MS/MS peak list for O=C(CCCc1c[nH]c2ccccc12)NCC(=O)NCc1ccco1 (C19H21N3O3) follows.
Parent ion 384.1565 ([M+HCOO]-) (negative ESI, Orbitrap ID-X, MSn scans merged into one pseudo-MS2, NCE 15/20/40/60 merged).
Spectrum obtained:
44.9977	19
66.0345	3
67.0184	3
73.0402	9
96.0453	30
153.0668	17
156.0812	2
168.0817	4
184.0767	10
241.0982	3
338.1510	100
